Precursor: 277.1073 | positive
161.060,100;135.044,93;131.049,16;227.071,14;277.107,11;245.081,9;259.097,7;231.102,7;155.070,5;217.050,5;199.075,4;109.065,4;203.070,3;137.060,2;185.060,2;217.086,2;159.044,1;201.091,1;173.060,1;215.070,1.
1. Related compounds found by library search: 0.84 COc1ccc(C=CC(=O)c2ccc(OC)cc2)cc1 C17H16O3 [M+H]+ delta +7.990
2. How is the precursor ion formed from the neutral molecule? [M+H]+
3. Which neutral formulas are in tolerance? C11H12F4N4 (+0.8 ppm), C6H18F2N6S2 (-0.8 ppm), C15H16O5 (+0.9 ppm), C9H9FN10 (+1.6 ppm), C12H17FO6 (-3.2 ppm); 16 CHNOPSFCl formulas within 5 ppm
4. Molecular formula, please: C15H16O5
5. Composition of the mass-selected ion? C15H17O5+
6. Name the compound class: Phenylpropanoids and polyketides / Kavalactones
7. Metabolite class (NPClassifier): Shikimates and Phenylpropanoids; Styrylpyrones
8. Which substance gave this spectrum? Dihydromethysticin
9. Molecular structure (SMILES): COC1=CC(=O)OC(CCc2ccc3c(c2)OCO3)C1
10. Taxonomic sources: Piper methysticum, Piper majusculum, among others
11. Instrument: Orbitrap ID-X
12. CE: NCE 20%
